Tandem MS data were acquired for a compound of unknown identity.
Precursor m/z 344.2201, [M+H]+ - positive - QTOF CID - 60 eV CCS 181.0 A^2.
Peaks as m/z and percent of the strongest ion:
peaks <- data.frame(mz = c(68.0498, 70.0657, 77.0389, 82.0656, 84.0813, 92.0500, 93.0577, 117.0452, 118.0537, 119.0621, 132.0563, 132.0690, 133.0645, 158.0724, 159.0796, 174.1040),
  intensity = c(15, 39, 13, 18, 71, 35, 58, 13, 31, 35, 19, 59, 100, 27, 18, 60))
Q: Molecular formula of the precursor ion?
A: C17H26N7O+
Q: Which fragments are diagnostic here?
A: 84.0813 = tetrahydropyridinium (piperidine type), 77.0389 = phenyl
Q: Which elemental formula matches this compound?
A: C17H25N7O
Q: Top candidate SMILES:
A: C(CC)(Nc1nnnn1-c1ccccc1)C(=O)N1CCCC(NC)C1
